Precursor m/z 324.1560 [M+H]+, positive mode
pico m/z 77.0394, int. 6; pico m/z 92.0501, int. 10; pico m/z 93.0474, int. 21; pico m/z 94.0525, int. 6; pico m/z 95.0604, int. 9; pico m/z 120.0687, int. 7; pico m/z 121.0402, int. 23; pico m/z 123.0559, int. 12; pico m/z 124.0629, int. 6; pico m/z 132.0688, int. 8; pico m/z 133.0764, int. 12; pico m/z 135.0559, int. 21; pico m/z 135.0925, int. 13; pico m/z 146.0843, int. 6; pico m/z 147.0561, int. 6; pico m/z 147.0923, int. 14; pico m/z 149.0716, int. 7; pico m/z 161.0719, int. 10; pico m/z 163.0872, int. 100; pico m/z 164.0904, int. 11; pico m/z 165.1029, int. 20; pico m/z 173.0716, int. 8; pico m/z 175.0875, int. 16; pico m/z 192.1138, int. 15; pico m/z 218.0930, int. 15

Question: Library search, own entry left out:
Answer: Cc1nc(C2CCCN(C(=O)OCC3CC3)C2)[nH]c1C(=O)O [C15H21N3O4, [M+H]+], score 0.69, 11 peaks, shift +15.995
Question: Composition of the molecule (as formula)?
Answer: C15H21N3O5
Question: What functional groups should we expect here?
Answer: carboxylic acid; carbamate; piperidine; imidazole
Question: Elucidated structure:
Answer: Cc1nc(C2CCCN(C(=O)OC3CCOC3)C2)[nH]c1C(=O)O
Question: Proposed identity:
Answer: 4-methyl-2-{1-[(oxolan-3-yloxy)carbonyl]piperidin-3-yl}-1H-imidazole-5-carboxylic acid
Question: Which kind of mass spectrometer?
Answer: Bruker timsTOF Pro 2
Question: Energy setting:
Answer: 60 eV
Question: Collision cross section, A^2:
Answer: 176.1
